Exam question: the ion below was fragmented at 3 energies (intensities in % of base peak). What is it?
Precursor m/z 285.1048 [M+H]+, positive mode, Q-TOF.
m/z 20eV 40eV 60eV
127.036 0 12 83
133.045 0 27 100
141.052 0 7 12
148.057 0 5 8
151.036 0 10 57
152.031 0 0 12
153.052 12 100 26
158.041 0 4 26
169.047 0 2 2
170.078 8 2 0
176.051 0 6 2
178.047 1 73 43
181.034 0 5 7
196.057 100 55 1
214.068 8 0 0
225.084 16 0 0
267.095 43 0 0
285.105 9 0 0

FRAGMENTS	267.095 C13H13F2N2O2+; 225.084 C11H11F2N2O+; 196.057 C10H8F2NO+; 178.047 C10H6F2N+; 153.052 C9H7F2+; 152.031 C8H4F2N+; 151.036 C9H5F2+; 141.052 C8H7F2+
FORMULA	C13H14F2N2O3
SMILES	O=C(O)CCNC(=O)N1CCc2c(F)cc(F)cc2C1
